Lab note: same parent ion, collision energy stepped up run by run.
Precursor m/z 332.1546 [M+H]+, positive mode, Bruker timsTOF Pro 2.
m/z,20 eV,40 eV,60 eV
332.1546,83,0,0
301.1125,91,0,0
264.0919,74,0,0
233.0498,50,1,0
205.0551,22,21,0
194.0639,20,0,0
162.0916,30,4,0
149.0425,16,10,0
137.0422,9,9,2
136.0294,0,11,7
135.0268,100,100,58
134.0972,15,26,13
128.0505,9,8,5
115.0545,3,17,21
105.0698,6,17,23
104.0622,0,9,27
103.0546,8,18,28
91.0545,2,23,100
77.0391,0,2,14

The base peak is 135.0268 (C8H7S+) when the collision energy is low and 91.0545 (C7H7+) when it is high.
1. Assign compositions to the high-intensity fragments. 301.1125 C15H17N4OS+; 264.0919 C11H14N5OS+; 233.0498 C10H9N4OS+; 205.0551 C9H9N4S+; 194.0639 C10H12NOS+; 162.0916 C10H12NO+; 149.0425 C9H9S+; 135.0268 C8H7S+
2. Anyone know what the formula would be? C16H21N5OS
3. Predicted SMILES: CNC(=O)C(Cc1ccccc1)Sc1nnnn1C1CCCC1
